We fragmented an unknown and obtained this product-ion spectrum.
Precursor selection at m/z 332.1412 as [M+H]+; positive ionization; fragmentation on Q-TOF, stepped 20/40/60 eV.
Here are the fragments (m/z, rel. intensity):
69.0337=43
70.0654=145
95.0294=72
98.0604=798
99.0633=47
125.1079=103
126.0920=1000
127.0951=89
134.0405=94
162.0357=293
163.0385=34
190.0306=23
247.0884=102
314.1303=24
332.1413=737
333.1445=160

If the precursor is [M+H]+, then M = 332.1412 - 1.0073 = 331.1339 Da.
Entry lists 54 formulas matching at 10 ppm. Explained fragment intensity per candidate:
C10H18FN9OS +0.1 ppm, 90%
C17H18FN3O3 +2.1 ppm, 90%
C10H15F2N9O2 +6.8 ppm, 89%
Tie-break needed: C17H18FN3O3 = C10H18FN9OS on fragment coverage. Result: C17H18FN3O3 (+2.1 ppm, RDBE 10).
Annotated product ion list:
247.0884 C13H12FN2O2+, loss of C4H7NO
162.0357 C9H5FNO+, loss of C8H14N2O2
134.0405 C8H5FN+, loss of C9H14N2O3
126.0920 C7H12NO+, loss of C10H7FN2O2
125.1079 C7H13N2+, loss of C10H6FNO3
98.0604 C5H8NO+, loss of C12H11FN2O2
70.0654 C4H8N+, loss of C13H11FN2O3; pyrrolinium (proline/pyrrolidine immonium)
With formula C17H18FN3O3, the structure that explains the spectrum is O=C(NCCCN1CCCC1=O)c1cc(-c2cccc(F)c2)no1.
